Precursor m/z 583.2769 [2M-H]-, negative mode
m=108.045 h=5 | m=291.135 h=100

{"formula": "C15H20N2O4", "precursor_ion": "C30H39N4O8-", "name": "3-[1-(1-methyl-6-oxo-1,6-dihydropyridine-2-carbonyl)piperidin-3-yl]propanoic acid", "smiles": "Cn1c(C(=O)N2CCCC(CCC(=O)O)C2)cccc1=O", "instrument": "Bruker timsTOF Pro 2", "collision_energy": "40 eV", "ccs": "234.6"}
